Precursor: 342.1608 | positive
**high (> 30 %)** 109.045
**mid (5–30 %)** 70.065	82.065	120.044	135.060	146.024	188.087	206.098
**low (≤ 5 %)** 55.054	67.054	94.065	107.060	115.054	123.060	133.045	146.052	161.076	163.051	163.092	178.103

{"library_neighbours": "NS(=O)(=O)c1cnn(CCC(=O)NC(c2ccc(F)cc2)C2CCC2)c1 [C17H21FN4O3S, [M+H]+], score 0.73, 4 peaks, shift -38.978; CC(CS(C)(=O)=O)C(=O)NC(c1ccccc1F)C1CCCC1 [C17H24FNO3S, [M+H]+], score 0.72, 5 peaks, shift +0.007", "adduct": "[M+H]+", "formula": "C19H20FN3O2", "fragments": "146.024 C8H4NO2+; 135.060 C9H8F+; 109.045 C7H6F+", "groups": "amide, urea, benzene ring, pyrrolidine, aryl fluoride", "smiles": "NC(=O)c1ccc(NC(=O)N2CCCC2Cc2ccc(F)cc2)cc1", "instrument": "Orbitrap ID-X", "collision_energy": "NCE 60"}
